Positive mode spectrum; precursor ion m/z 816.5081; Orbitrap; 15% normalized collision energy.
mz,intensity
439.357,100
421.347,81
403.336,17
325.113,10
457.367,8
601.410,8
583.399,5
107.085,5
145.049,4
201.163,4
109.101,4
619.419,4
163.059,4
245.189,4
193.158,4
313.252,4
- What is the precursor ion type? [M+NH4]+
- What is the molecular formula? C42H70O14
- Assigned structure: C1(C)(C)C(OC2OC(CO)C(O)C(O)C2O)CC(O)C23CC24CCC2(C)C(C(CO)CCC=C(C)COC5OC(CO)C(O)C(O)C5O)CCC2(C)C4CCC13
